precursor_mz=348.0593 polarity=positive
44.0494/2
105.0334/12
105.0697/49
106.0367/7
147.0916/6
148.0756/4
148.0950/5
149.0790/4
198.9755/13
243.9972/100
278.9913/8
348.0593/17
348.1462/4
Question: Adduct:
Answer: [M+H]+
Question: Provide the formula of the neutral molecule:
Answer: C17H18BrNO2
Question: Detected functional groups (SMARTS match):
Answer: amide, benzene ring, aryl bromide
Question: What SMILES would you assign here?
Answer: c1cc(OCC(=O)NC(C)c2ccccc2)c(Br)cc1C
Question: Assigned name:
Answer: 2-(2-bromo-4-methylphenoxy)-N-[(1R)-1-phenylethyl]acetamide
Question: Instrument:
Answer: Orbitrap ID-X
Question: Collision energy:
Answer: 15% (normalized)
